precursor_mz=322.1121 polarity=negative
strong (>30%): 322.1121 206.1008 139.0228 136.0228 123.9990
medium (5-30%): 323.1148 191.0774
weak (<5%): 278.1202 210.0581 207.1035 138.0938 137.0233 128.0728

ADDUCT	[M-H]-
FORMULA	C16H21NO4S
FRAGMENTS	278.1202 C15H20NO2S-; 206.1008 C12H16NS-; 191.0774 C11H13NS-; 139.0228 C7H7OS-; 128.0728 C6H10NO2-; 123.9990 C6H4OS-
NEUTRAL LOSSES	CO2 (carbon dioxide) to 278.1202
NAME	1-{2-[4-(methylsulfanyl)phenoxy]propanoyl}piperidine-3-carboxylic acid
SMILES	C(=O)(O)C1CCCN(C(=O)C(C)Oc2ccc(SC)cc2)C1
INSTRUMENT	Bruker timsTOF Pro 2
COLLISION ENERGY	20/40/60 eV combined
CCS	188.6
